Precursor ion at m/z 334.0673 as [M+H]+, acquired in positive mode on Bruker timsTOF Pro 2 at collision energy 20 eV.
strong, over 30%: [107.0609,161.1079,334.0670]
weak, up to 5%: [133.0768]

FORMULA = C14H16BrN5
FRAGMENTS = 161.1079 C10H13N2+; 107.0609 C6H7N2+
GROUPS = pyridine; piperidine; pyrimidine; aryl bromide
SMILES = Brc1cnc(NC2CCN(c3ccccn3)CC2)nc1
